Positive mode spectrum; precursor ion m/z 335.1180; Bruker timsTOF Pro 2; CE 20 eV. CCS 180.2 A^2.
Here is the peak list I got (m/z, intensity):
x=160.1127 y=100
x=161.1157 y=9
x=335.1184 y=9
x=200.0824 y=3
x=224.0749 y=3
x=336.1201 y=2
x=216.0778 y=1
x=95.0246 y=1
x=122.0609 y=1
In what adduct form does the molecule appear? [M+H]+. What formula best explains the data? C15H18N4O3S. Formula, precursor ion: C15H19N4O3S+. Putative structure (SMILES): O=C(NCc1ccc(S(=O)(=O)N2CCCC2)cc1)c1cc[nH]n1.
